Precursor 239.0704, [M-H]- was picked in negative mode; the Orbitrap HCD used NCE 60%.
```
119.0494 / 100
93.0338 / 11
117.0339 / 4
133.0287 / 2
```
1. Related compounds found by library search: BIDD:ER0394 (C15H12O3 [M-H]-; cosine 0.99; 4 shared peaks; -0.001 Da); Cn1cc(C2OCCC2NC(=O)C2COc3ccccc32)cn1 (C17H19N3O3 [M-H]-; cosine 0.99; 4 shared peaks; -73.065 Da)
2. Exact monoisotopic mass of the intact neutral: 240.0786
3. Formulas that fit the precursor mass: C10H12F4O2 (+1.4 ppm), C10H21ClS2 (+1.5 ppm), C8H9FN6O2 (+2.4 ppm), C15H12O3 (-4.0 ppm); 10 CHNOPSFCl formulas within 5 ppm
4. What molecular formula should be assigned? C15H12O3
5. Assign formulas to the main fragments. 119.0494 C8H7O-; 117.0339 C8H5O-; 93.0338 C6H5O-
6. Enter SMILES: O=C1CC(O)(c2ccccc2)Oc2ccccc21
7. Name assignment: 2-hydroxyflavanone
